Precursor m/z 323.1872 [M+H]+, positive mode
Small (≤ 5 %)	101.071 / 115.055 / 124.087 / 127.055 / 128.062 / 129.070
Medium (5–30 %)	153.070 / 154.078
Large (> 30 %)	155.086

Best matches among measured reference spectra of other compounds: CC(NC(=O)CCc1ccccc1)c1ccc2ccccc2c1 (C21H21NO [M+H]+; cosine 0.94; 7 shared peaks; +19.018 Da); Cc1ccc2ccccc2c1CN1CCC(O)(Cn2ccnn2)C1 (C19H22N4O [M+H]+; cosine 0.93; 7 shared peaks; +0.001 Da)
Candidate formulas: C19H22N4O (+1.7 ppm), C11H23F5N4O (+2.2 ppm), C15H30O5S (-4.6 ppm); 25 CHNOPSFCl formulas within 10 ppm
Elemental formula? C19H22N4O
Identify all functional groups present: amide, secondary amine, benzene ring, pyrazole
Proposed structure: CC(NC(=O)CNCCn1cccn1)c1cccc2ccccc12
MS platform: Bruker timsTOF Pro 2
Which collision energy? 40 eV
Collision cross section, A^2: 178.4
